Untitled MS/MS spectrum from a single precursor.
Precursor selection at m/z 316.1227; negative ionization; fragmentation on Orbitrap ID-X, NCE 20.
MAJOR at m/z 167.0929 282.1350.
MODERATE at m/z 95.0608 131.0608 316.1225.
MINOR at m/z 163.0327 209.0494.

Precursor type [M-H]-; M(neutral) = 316.1227 + 1.0073 = 317.1300 Da.
A 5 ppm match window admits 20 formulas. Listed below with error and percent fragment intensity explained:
C12H17F2N5O3 +0.1 ppm, 61%
C15H19N5OS -3.3 ppm, 100%
C7H21ClFN9S -4.2 ppm, 100%
Tie-break: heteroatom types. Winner C15H19N5OS (-3.3 ppm, RDBE 9); runner-up C7H21ClFN9S needs more element kinds.
Interpreting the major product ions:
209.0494 C8H9N4OS-, loss of C7H9N
167.0929 C7H11N4O-, loss of C8H7NS
95.0608 C5H7N2-, loss of C10H11N3OS
For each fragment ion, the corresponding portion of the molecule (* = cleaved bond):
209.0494 *C(=S)NNC(=O)Cn1nc(C)cc1C
167.0929 *NNC(=O)Cn1nc(C)cc1C
95.0608 *n1nc(C)cc1C
Pretty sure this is Cc1cccc(NC(=S)NNC(=O)Cn2nc(C)cc2C)c1 - formula checks out as C15H19N5OS.
